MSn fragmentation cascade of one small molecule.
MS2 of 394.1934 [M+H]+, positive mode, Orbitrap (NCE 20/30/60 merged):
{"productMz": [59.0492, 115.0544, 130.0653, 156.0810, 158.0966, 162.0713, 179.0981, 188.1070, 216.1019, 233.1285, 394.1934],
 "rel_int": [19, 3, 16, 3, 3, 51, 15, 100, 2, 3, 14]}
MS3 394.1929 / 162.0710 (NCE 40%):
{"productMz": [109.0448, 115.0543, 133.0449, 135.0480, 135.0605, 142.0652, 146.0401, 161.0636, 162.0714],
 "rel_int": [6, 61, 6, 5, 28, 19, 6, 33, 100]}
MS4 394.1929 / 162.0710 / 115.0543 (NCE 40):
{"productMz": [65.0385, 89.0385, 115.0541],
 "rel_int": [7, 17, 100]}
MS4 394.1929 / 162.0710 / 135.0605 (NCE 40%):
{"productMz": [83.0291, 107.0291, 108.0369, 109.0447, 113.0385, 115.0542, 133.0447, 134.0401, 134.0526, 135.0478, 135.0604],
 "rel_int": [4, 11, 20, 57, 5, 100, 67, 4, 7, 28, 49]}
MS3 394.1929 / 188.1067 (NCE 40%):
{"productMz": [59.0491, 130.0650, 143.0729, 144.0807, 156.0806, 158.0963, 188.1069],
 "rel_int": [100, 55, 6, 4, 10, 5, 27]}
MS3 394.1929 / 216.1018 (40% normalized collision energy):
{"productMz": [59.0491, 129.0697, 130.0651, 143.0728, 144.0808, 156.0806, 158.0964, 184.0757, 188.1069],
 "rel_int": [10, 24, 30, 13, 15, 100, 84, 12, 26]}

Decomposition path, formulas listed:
C23H25FN3O2+, minus C13H16N2O2 gives C10H9FN+, minus CH2FN gives C9H7+
C23H25FN3O2+, minus C13H16N2O2 gives C10H9FN+, minus CHN gives C9H8F+
C23H25FN3O2+, minus C11H11FN2O gives C12H14NO+
C23H25FN3O2+, minus C10H11FN2 gives C13H14NO2+
{"formula": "C23H24FN3O2", "smiles": "c12ccccc1c(CC(=O)NCCc1c[nH]c3ccc(F)cc13)cn2CCOC"}
